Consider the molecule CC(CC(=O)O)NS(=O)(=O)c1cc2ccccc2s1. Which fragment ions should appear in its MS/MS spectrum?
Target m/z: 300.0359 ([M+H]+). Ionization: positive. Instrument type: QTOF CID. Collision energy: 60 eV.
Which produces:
MAJOR [> 30 %] | 89.0391
MODERATE [5–30 %] | 85.0861,133.0106,172.1114,182.0727,211.0664,236.0900
